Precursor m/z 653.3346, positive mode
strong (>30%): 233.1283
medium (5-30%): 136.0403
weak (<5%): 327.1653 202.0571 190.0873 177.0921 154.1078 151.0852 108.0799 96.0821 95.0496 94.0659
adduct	[2M+H]+
neutral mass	326.1630
formula	C19H22N2O3
fragments	233.1283 C13H17N2O2+, 151.0852 C8H11N2O+, 136.0403 C7H6NO2+, 96.0821 C6H10N+, 95.0496 C6H7O+, 94.0659 C6H8N+
smiles	c1ccccc1OCc1ccoc1C(=O)N1CCC2(CCNC2)C1
instrument	Bruker timsTOF Pro 2
collision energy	60 eV
ccs	231.9
